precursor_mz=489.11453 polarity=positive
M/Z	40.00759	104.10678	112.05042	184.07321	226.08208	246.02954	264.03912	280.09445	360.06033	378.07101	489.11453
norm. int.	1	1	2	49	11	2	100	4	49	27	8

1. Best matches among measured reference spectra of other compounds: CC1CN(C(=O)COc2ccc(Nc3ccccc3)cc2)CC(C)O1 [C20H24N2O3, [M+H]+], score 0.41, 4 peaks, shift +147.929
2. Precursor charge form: [M]+
3. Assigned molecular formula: C14H27N4O11P2+
4. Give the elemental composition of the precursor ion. C14H27N4O11P2+
5. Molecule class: Nucleosides, nucleotides, and analogues > Pyrimidine nucleotides > Pyrimidine ribonucleotides
6. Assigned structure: O(CC[N+](C)(C)C)P(=O)(O)OP(=O)(O)OCC1OC(n2ccc(N)nc2=O)C(O)C1O
7. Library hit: CDP-choline
8. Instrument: Orbitrap ID-X
9. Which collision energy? NCE 20%
